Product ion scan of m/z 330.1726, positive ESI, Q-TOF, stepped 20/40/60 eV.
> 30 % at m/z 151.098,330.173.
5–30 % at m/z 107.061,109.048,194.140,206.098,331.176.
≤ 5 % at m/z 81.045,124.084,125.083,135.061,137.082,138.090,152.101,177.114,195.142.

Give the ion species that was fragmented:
[M+H]+
Empirical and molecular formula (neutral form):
C17H20FN5O
What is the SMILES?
CNc1cc(N2CCN(C(=O)Cc3ccccc3F)CC2)ncn1
Compound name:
2-(2-fluorophenyl)-1-{4-[6-(methylamino)pyrimidin-4-yl]piperazin-1-yl}ethan-1-one
